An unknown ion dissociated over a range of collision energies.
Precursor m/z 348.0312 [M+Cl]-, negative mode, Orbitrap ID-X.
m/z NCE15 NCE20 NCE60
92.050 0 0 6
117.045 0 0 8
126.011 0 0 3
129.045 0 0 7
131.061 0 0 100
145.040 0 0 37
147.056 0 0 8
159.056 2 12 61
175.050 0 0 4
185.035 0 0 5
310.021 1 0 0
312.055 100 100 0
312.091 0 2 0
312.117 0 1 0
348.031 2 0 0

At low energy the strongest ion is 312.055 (C16H11ClN3O2-), but at high energy 131.061 (C8H7N2-) outgrows it.
fragments: 312.055 C16H11ClN3O2-; 159.056 C9H7N2O-; 145.040 C8H5N2O-; 131.061 C8H7N2-
formula: C16H12ClN3O2
smiles: O=C(Cn1c(=O)cnc2ccccc21)Nc1ccc(Cl)cc1
